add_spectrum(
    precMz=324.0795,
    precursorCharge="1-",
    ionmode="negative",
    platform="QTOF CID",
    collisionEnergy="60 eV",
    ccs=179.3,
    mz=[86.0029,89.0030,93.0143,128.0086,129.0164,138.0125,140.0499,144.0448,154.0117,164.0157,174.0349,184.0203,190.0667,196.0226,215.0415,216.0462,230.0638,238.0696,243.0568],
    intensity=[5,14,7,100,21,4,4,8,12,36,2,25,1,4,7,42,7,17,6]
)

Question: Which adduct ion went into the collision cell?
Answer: [M-H]-
Question: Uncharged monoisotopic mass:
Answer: 325.0874
Question: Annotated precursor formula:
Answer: C14H12F2N3O4-
Question: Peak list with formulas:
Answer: 238.0696 C12H10F2NO2-, 196.0226 C9H4F2NO2-, 164.0157 C8H3FNO2-, 154.0117 C7H2F2NO-, 129.0164 C6H3F2O-, 93.0143 C6H2F-, 89.0030 C6HO-
Question: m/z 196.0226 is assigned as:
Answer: C9H4F2NO2-
Question: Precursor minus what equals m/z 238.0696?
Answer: C2H2N2O2
Question: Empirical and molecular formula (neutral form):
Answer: C14H13F2N3O4
Question: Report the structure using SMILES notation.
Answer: c1(=O)[nH]nc(C2CCN(C(=O)c3ccc(F)c(O)c3F)CC2)o1
